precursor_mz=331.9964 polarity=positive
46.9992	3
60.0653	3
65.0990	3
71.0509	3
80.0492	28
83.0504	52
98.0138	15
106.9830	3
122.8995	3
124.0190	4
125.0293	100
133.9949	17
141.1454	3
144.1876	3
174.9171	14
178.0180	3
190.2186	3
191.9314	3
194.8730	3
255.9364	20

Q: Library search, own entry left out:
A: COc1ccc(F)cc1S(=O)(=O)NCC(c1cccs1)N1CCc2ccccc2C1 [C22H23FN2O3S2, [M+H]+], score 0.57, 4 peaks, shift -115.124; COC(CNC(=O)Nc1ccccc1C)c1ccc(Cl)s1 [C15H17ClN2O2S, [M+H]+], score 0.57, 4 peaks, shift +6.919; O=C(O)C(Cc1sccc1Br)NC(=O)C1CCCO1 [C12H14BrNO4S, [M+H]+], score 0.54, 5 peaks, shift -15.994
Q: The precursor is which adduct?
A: [M+H]+
Q: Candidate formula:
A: C12H14BrNO3S
Q: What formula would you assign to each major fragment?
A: 125.0293 C6H7NS+, 83.0504 C5H7O+, 80.0492 C5H6N+
Q: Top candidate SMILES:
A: CC1CC1C(=O)NC(Cc1sccc1Br)C(=O)O
Q: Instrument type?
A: Bruker timsTOF Pro 2
Q: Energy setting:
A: 60 eV
Q: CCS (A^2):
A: 160.6
